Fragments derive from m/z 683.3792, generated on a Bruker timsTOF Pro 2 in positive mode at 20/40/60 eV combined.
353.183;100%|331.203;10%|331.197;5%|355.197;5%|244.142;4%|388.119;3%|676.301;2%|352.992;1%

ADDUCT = [2M+Na]+
FORMULA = C19H26N2O3
